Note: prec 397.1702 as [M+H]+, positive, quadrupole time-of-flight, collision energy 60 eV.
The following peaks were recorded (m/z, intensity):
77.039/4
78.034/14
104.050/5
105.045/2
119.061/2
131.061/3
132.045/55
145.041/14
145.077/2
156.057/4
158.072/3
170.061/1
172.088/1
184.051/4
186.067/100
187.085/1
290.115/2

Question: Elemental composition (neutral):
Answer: C21H24N4O2S
Question: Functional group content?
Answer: amide, benzene ring, pyridine, pyrazole
Question: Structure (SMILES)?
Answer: c1cccnc1-n1ncc(C(=O)Nc2cccc(CS(=O)C(C)(C)C)c2)c1C
